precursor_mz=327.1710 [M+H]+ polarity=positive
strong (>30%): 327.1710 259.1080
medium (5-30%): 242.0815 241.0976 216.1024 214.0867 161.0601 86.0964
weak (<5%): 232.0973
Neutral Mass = 326.1630
Formula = C19H22N2O3
Fragments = 259.1080 C14H15N2O3+; 242.0815 C14H12NO3+; 241.0976 C14H13N2O2+; 216.1024 C13H14NO2+; 214.0867 C13H12NO2+; 86.0964 C5H12N+
Smiles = CC1Cc2cc(-c3cc(CC(=O)NC4CCCC4)no3)ccc2O1
Name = N-cyclopentyl-2-(5-(2-methyl-2,3-dihydrobenzofuran-5-yl)isoxazol-3-yl)acetamide
Instrument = Orbitrap ID-X
Collision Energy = NCE 20
